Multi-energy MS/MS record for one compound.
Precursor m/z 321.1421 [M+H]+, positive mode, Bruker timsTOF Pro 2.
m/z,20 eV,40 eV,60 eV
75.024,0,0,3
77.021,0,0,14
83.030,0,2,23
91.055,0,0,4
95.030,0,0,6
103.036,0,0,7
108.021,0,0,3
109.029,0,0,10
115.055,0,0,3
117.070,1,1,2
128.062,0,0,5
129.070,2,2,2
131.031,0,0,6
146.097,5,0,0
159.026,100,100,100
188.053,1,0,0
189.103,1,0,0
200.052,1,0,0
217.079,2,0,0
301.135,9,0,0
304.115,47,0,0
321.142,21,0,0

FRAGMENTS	304.115 C17H16F2NO2+, 159.026 C7H5F2O2+
FORMULA	C17H18F2N2O2
SMILES	Cc1cc(C(F)F)oc1C(=O)N1CC(N)C(c2ccccc2)C1
